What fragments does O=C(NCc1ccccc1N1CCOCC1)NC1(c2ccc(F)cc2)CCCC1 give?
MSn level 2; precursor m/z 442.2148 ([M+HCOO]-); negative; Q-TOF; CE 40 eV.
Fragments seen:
       m/z Intensität
=====================
  122.0595        100
  396.2070         42
   82.0667         26
  120.0458         22
   95.0307         17
  204.0812         15
  217.0981         14
  396.2280          9
  215.1061          9
  130.0630          9
  187.0859          6
  161.1072          3
  191.1174          3
  146.0612          3
  183.0553          3
  206.0845          2
Collision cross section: 206.1
